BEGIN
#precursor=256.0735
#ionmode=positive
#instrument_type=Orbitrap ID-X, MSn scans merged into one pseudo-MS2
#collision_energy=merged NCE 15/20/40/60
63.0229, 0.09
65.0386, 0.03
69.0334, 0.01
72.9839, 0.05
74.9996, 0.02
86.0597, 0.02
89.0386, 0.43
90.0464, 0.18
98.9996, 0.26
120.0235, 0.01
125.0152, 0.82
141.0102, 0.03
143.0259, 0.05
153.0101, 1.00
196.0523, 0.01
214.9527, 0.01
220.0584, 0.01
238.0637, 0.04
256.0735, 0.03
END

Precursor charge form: [M+H]+
Molecular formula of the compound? C12H14ClNO3
What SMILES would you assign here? Cc1cc(Cl)ccc1C(=O)NC(C)CC(=O)O
